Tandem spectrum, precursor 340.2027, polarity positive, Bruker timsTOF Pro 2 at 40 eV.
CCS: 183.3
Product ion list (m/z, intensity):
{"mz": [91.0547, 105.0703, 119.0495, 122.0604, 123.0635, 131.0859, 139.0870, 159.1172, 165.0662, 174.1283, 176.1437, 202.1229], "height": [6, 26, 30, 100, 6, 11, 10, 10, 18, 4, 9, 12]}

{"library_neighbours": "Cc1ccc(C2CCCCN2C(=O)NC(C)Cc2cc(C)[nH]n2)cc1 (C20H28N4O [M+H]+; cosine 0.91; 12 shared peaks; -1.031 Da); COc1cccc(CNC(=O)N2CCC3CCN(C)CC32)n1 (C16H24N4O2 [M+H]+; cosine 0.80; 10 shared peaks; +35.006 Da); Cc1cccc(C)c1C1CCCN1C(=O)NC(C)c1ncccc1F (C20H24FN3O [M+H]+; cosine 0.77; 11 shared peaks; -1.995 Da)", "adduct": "[M+H]+", "neutral_mass": "339.1947", "formula": "C20H25N3O2", "rdbe": "10", "smiles": "COc1cccc(CNC(=O)N2CCCCC2c2ccc(C)cc2)n1", "name": "N-[(6-methoxypyridin-2-yl)methyl]-2-(4-methylphenyl)piperidine-1-carboxamide"}
